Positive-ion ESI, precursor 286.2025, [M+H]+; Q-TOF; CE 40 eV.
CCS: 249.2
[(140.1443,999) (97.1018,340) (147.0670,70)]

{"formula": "C16H23N5", "smiles": "CN(Cc1nnnn1-c1ccccc1)C1CCCCCC1", "name": "N-methyl-N-[(1-phenyl-1H-1,2,3,4-tetrazol-5-yl)methyl]cycloheptanamine"}
